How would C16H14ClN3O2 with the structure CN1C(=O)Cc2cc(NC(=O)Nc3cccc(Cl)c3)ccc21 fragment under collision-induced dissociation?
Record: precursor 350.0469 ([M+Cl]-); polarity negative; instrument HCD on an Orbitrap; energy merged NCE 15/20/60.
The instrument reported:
# abundant
126.0109	187.0504 [C10H7N2O2-]	314.0694 [C16H13ClN3O2-]
# less abundant
146.0477	161.0712 [C9H9N2O-]	350.0460
# low abundance
172.0269
